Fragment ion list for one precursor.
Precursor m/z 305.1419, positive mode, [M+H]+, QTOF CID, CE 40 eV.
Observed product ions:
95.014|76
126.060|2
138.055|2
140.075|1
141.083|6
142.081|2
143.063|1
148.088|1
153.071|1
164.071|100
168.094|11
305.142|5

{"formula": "C15H17FN4O2", "groups": "amide; aniline nitrogen; piperazine; furan; pyrimidine; aryl fluoride", "smiles": "CCc1ncnc(N2CCN(C(=O)c3ccco3)CC2)c1F", "name": "4-ethyl-5-fluoro-6-[4-(furan-2-carbonyl)piperazin-1-yl]pyrimidine"}
